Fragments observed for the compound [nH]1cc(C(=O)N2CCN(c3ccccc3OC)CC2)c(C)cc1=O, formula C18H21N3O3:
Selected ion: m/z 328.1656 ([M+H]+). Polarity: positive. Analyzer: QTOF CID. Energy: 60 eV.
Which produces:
68.0501 7 C4H6N+
80.0502 28 C5H6N+
81.0342 10 C5H5O+
90.0346 6 C6H4N+
91.0550 3 C7H7+
92.0504 2 C6H6N+
93.0342 6 C6H5O+
108.0449 23 C6H6NO+
109.0287 2
117.0573 2 C8H7N+
118.0292 10 C7H4NO+
118.0659 8 C8H8N+
120.0449 38 C7H6NO+
133.0529 3 C8H7NO+
134.0606 3 C8H8NO+
135.0682 3 C8H9NO+
136.0397 100 C7H6NO2+
136.0767 2 C8H10NO+
150.0920 17 C9H12NO+
CCS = 183.2
